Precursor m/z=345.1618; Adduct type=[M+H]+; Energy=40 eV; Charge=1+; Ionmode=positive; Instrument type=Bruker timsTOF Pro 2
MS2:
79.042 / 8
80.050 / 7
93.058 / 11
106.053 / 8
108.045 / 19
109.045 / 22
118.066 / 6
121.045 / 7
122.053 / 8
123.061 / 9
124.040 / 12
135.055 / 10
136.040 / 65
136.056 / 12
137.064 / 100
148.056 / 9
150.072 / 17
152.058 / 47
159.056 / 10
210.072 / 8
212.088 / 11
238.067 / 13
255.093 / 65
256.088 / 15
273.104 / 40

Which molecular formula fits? C19H21FN2O3. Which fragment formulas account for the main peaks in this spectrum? 273.104 C15H14FN2O2+, 255.093 C15H12FN2O+, 152.058 C7H8N2O2+, 150.072 C9H9FN+, 137.064 C8H8FN+, 136.040 C7H6NO2+, 109.045 C7H6F+, 108.045 C6H6NO+. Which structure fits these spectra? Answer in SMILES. c1(CN2CC(c3cccc(F)c3)OCC2(C)C)ncccc1C(=O)O.
